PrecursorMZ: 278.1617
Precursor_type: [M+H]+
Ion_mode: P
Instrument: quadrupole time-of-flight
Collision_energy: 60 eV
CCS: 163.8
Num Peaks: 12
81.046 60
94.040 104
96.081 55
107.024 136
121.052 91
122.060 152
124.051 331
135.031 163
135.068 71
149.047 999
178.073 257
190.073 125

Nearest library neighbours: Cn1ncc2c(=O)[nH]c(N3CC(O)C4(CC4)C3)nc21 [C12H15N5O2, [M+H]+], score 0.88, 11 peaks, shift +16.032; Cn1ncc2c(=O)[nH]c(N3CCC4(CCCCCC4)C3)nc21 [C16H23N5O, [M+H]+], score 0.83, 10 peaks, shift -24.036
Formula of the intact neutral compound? C13H19N5O2
Major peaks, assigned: 190.073 C8H8N5O+; 178.073 C7H8N5O+; 149.047 C6H5N4O+; 135.031 C5H3N4O+; 121.052 C5H5N4+
Inferred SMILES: C1CCC(COC)CN1c1nc2c(cnn2C)c(=O)[nH]1
